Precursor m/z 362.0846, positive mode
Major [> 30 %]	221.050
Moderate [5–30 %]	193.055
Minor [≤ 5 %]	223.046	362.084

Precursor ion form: [M+H]+
Molecular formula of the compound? C16H16ClN5OS
Detected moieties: amide; thioether; benzene ring; pyrazole; pyrimidine; aryl chloride
Assigned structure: CC(Sc1ncnc2c1cnn2C)C(=O)NCc1ccc(Cl)cc1
Instrument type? Bruker timsTOF Pro 2
Collision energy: 20 eV
CCS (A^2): 186.7
